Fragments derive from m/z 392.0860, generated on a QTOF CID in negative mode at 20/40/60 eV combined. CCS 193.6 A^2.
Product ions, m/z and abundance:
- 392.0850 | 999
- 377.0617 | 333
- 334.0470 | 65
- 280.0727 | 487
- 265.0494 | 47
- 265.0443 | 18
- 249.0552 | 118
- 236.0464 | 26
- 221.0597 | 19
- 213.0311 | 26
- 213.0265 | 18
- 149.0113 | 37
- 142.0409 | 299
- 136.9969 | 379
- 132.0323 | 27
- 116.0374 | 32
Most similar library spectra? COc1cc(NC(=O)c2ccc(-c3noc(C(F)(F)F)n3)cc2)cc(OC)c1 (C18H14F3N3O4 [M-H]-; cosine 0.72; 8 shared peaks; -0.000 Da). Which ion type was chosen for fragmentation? [M-H]-. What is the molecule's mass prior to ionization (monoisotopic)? 393.0936. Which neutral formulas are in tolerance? C18H14F3N3O4 (-0.9 ppm), C10H16ClF4N7O3 (-1.7 ppm), C26H16ClNO (+3.1 ppm); 166 CHNOPSFCl formulas within 10 ppm. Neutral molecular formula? C18H14F3N3O4. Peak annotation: 377.0617 C17H10F3N3O4-; 334.0470 C15H7F3N3O3-; 280.0727 C15H10N3O3-; 142.0409 C8H4N3-; 136.9969 C3F3N2O-. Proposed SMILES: O(C)c1cc(OC)ccc1NC(=O)c1ccc(-c2noc(C(F)(F)F)n2)cc1. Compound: N-(2,4-dimethoxyphenyl)-4-[5-(trifluoromethyl)-1,2,4-oxadiazol-3-yl]benzamide.
